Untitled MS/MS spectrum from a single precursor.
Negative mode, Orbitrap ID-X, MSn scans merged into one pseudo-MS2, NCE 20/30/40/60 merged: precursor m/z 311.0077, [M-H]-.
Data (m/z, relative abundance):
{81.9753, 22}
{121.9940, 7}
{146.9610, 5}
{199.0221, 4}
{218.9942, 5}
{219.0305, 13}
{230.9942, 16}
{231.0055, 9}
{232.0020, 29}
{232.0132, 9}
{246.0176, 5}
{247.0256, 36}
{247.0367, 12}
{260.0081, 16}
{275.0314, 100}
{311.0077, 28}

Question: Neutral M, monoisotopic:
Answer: 312.0158
Question: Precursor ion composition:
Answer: C13H12ClN2OS2-
Question: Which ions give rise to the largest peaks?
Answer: 275.0314 C13H11N2OS2-, 260.0081 C12H8N2OS2-, 247.0367 C12H11N2S2-, 232.0132 C11H8N2S2-, 231.0055 C11H7N2S2-
Question: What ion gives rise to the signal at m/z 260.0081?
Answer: C12H8N2OS2-
Question: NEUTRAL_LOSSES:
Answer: ClH (hydrogen chloride) to 275.0314
Question: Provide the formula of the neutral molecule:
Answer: C13H13ClN2OS2
Question: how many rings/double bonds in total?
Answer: 8
Question: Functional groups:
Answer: amide; thiophene; aryl chloride
Question: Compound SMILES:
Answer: CCc1c(C(=O)NN=Cc2ccc(Cl)s2)csc1C
Question: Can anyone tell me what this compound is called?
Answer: N'-[(5-chloro-2-thienyl)methylene]-4-ethyl-5-methyl-3-thiophenecarbohydrazide
